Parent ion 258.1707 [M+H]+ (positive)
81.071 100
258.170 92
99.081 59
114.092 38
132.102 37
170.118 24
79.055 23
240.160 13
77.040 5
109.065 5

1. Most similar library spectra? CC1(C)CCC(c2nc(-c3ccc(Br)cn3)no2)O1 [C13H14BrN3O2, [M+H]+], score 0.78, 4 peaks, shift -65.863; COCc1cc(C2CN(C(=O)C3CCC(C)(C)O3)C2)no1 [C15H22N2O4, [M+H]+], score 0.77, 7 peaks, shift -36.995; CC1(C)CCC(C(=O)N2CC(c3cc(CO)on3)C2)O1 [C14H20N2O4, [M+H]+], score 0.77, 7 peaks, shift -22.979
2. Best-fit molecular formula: C13H23NO4
3. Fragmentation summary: 170.118 C9H16NO2+, 132.102 C6H14NO2+, 114.092 C6H12NO+, 99.081 C6H11O+, 81.071 C6H9+
4. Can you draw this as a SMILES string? CCC1CCC(C(=O)N2CCOC(C(C)O)C2)O1
5. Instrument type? Bruker timsTOF Pro 2
6. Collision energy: stepped 20/40/60 eV
7. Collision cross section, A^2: 158.7
